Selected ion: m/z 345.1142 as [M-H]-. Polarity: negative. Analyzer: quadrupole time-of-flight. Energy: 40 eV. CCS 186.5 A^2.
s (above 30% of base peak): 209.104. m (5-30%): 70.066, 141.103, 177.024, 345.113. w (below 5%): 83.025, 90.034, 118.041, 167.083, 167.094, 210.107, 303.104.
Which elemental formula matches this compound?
C15H18N6O2S
Candidate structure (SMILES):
CC(=O)N1CCCN(C(=O)Nc2nnc(-c3ccccn3)s2)CC1
